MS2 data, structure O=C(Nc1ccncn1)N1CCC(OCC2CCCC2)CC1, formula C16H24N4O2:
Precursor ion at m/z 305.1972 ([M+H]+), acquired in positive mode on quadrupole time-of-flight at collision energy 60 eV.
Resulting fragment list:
67.0546/3(C5H7+) 74.0239/2 82.0652/3(C5H8N+) 83.0855/8(C6H11+) 84.0810/47(C5H10N+) 95.0245/14 97.0398/6(C4H5N2O+) 122.0353/100(C5H4N3O+)
Collision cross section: 186.6
